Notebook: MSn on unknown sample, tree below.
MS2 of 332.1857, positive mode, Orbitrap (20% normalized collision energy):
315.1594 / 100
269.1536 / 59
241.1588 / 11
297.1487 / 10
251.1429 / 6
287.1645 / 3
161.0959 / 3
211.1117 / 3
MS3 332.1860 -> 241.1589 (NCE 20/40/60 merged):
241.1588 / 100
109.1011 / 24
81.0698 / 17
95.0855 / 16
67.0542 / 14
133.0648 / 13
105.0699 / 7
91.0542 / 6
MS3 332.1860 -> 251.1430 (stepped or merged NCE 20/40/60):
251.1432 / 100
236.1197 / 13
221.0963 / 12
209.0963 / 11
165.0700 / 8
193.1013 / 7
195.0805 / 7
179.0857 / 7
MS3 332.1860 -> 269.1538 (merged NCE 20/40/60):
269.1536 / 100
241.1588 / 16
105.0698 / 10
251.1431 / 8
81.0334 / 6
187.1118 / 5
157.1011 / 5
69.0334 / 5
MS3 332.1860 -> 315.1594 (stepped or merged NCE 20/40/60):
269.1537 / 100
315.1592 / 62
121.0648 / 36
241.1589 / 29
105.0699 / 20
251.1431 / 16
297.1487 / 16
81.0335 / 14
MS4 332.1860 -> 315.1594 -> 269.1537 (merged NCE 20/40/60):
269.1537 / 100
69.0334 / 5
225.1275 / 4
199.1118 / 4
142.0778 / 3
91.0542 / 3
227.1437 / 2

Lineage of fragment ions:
C19H26NO4+ -(C2H5NO3)-> C17H21O+
C19H26NO4+ -(CH7NO3)-> C18H19O+
C19H26NO4+ -(CH5NO2)-> C18H21O2+
C19H26NO4+ -(H3N)-> C19H23O4+ -(CH2O2)-> C18H21O2+
1. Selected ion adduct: [M+NH4]+
2. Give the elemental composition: C19H22O4
3. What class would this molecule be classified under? Lipids and lipid-like molecules > Prenol lipids > Diterpenoids
4. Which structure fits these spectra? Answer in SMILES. CC1=CC(=O)CC2C1CCC(C)C21COC(c2ccoc2)C1=O
5. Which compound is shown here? cis-Dehydrocrotonin
